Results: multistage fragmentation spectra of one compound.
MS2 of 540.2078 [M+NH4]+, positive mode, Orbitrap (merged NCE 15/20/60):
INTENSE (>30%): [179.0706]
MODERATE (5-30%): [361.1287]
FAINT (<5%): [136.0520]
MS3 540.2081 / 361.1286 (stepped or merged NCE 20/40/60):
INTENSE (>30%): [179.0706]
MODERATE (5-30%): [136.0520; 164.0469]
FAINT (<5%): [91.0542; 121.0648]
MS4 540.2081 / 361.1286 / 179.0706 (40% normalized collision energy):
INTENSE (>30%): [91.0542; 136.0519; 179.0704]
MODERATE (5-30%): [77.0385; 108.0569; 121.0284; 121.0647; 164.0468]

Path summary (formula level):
C25H34NO12+, minus C6H13NO5 gives C19H21O7+, minus C9H10O4 gives C10H11O3+
- Neutral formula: C25H30O12
- Which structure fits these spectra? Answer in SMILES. O1C(CO)C(O)C(O)C(O)C1Oc1cc(OC(=O)c2c(C)cc(OC)cc2OC)cc(C)c1C(=O)OC
